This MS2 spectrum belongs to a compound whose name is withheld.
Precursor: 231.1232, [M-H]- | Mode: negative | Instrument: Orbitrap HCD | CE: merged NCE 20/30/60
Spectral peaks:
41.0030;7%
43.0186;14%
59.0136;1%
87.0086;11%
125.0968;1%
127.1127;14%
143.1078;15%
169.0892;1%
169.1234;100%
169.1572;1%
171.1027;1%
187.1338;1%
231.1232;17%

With [M-H]- as the ion type, we get M = 231.1232 + 1.0073 = 232.1305.
Against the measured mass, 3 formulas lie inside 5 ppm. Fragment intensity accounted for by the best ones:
C11H20O5 -2.6 ppm, 99%
C7H16F4N4 -2.7 ppm, 0%
C12H21FOS +3.3 ppm, 22%
C12H21FOS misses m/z 169.1234; C11H20O5 gets it as C10H17O2-.
Scoring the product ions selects C11H20O5 (mass error -2.6 ppm, RDBE 2).
What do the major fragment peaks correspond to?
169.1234 C10H17O2-, loss of CH2O3
143.1078 C8H15O2-, loss of C3H4O3
127.1127 C8H15O-, loss of C3H4O4
87.0086 C3H3O3-, loss of C8H16O2
43.0186 C2H3O-, loss of C9H16O4
Formula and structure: C11H20O5; C(O)(CC(=O)O)C(CCCCCC)C(=O)O
Ontology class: Organic acids and derivatives > Hydroxy acids and derivatives > Medium-chain hydroxy acids and derivatives
